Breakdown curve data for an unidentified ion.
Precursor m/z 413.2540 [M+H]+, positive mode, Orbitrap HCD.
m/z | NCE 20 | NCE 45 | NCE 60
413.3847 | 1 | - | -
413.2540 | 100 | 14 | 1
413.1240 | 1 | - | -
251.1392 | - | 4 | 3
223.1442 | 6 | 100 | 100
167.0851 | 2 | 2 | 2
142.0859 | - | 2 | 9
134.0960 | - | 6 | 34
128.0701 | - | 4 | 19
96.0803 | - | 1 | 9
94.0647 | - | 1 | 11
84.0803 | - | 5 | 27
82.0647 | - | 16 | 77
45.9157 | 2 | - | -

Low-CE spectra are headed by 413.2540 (C23H33N4O3+); high-CE spectra are headed by 223.1442 (C12H19N2O2+).
{"fragments": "223.1442 C12H19N2O2+, 134.0960 C9H12N+, 128.0701 C6H10NO2+, 94.0647 C6H8N+, 84.0803 C5H10N+, 82.0647 C5H8N+", "formula": "C23H32N4O3", "smiles": "CN1CC2(CC3CCC(C2)N3CC(=O)N2CCN(c3ccccc3)CC2)OCC1=O"}
